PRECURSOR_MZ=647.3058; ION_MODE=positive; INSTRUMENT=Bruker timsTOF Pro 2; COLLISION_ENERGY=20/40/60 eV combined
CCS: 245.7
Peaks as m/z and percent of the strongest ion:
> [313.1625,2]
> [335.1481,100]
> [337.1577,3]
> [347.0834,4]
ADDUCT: [2M+Na]+
FORMULA: C17H20N4O2
RDBE: 10
